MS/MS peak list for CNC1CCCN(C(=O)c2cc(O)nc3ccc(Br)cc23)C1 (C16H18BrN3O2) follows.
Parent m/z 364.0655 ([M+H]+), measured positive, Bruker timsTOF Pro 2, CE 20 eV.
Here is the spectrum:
249.9504 = 23 [C10H5BrNO2+] / 253.0976 = 3 [C15H13N2O2+] / 290.9769 = 6 [C12H8BrN2O2+] / 333.0242 = 90 [C15H14BrN2O2+] / 364.0663 = 100 [C16H19BrN3O2+]
CCS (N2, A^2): 181.8
